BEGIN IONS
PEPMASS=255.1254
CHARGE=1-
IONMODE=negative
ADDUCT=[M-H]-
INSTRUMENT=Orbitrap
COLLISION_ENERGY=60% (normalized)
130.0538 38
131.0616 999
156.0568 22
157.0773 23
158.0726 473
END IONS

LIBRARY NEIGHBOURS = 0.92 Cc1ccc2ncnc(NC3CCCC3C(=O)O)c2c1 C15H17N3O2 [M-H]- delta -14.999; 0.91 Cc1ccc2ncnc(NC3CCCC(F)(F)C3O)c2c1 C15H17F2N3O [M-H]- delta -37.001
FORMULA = C14H16N4O
SMILES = Cc1ccc2ncnc(NC3CC(=O)N(C)C3)c2c1
